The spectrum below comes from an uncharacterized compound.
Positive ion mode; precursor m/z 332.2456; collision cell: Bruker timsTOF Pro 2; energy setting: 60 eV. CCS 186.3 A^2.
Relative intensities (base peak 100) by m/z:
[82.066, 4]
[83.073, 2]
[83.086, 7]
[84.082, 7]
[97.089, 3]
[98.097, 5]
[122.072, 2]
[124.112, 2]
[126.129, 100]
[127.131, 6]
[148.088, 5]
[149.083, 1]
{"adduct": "[M+H]+", "neutral_mass": "331.2372", "precursor_ion": "C18H30N5O+", "fragments": "148.088 C8H10N3+; 126.129 C8H16N+; 98.097 C6H12N+; 97.089 C6H11N+; 84.082 C5H10N+; 83.086 C6H11+; 82.066 C5H8N+", "diagnostic_ions": "84.082 = tetrahydropyridinium (piperidine type)", "formula": "C18H29N5O", "rdbe": "7", "groups": "amide; tertiary amine; aniline nitrogen; piperidine; piperazine; pyrimidine", "smiles": "CCC1CCCN(CCC(=O)N2CCN(c3ncccn3)CC2)C1", "name": "3-(3-ethylpiperidin-1-yl)-1-[4-(pyrimidin-2-yl)piperazin-1-yl]propan-1-one"}
